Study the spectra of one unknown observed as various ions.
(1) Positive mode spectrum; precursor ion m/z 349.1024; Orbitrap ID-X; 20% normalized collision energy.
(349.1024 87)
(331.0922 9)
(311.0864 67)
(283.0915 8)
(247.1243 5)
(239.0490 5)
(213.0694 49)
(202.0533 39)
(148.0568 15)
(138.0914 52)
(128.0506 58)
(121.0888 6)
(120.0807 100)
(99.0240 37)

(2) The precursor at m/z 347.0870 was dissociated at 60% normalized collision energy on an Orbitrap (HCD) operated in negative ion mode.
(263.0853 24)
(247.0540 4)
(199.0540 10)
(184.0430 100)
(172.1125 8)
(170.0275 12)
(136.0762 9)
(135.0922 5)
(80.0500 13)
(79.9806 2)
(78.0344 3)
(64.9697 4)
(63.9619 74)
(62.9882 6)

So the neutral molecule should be 348.0951 from 349.1024 as [M+H]+; 348.0943 from 347.0870 as [M-H]-.
FORMULA	C14H18F2N2O4S
FRAGMENTS	from the [M-H]- precursor, 64.9697 HO2S-, 63.9619 O2S-
SMILES	CN(C)c1cccc(S(=O)(=O)N2CCC(F)(F)C(C(=O)O)C2)c1
